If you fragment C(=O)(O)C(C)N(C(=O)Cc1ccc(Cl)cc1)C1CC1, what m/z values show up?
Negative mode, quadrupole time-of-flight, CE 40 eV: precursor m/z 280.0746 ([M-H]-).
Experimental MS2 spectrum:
73.0286[140] <C3H5O2->
100.0398[40] <C4H6NO2->
128.0715[1000] <C6H10NO2->
150.9958[165] <C8H4ClO->
